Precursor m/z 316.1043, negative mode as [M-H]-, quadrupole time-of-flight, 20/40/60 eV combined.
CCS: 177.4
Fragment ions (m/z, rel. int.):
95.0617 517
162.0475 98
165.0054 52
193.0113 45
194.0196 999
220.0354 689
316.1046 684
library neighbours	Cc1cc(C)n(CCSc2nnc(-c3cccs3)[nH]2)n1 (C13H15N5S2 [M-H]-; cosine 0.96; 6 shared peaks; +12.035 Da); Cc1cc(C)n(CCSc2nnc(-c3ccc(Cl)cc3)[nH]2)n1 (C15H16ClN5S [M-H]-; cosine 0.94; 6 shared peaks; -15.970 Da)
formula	C15H16FN5S
rdbe	10
smiles	Cc1cc(C)n(CCSc2nnc(-c3ccccc3F)[nH]2)n1
